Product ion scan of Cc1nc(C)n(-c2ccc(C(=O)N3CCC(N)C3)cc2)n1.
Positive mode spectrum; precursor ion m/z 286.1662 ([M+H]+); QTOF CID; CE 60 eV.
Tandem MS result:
+++ over 30%	90.0343 [C6H4N+]
++ 5 to 30%	118.0295 [C7H4NO+]	131.0604 [C8H7N2+]	173.0952
+ up to 5%	104.0494 [C7H6N+]	159.0556 [C9H7N2O+]	172.0886 [C10H10N3+]	229.1094 [C12H13N4O+]
Ion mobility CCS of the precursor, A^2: 175.7
